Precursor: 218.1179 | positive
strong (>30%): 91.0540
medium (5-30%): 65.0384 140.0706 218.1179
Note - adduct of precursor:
[M+H]+
Top-ranked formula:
C13H15NO2
Interpreted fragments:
140.0706 C7H10NO2+, 91.0540 C7H7+, 65.0384 C5H5+
Give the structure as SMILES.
CC(=O)C1CCC(=O)N1Cc1ccccc1
MS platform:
Orbitrap ID-X
Which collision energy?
merged NCE 15/20/30/60
